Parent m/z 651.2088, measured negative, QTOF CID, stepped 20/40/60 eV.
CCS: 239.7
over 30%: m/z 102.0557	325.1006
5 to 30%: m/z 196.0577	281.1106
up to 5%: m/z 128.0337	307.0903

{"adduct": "[2M-H]-", "formula": "C15H16F2N2O4", "groups": "carboxylic acid, amide, lactam, benzene ring, aryl fluoride", "smiles": "CC(C(=O)O)N(C)C(=O)C1CCN(c2cc(F)cc(F)c2)C1=O"}
